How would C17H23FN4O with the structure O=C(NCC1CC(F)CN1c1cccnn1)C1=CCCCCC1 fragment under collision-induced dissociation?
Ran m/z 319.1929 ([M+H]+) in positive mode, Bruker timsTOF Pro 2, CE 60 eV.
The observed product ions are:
strong (>30%): 67.054 95.086 160.087 180.094
medium (5-30%): 65.038 77.039 91.054 93.070
